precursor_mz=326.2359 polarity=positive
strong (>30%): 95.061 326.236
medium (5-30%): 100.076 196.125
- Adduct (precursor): [M+H]+
- Exact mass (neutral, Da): 325.2278
- Formulas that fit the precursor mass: C16H28FN5O (+2.6 ppm), C16H31N5S (-4.3 ppm), C11H31N7O2S (+8.1 ppm); 10 CHNOPSFCl formulas within 10 ppm
- Which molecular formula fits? C16H28FN5O
- What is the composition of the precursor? C16H29FN5O+
- Inferred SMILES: c1(CN2CC(F)CC2CN(C)C(=O)N(C)C(C)C)ccnn1C
- Instrument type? Bruker timsTOF Pro 2
- Energy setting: 20/40/60 eV combined
- CCS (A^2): 173.1
